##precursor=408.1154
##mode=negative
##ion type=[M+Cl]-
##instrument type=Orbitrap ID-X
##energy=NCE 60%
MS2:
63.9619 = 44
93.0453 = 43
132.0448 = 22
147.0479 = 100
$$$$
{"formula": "C19H23N3O3S", "fragments": "147.0479 C6H11O2S-, 132.0448 C8H6NO-, 93.0453 C5H5N2-, 63.9619 O2S-", "smiles": "O=C(Nc1cccnc1)Nc1cccc(CS(=O)(=O)C2CCCCC2)c1"}
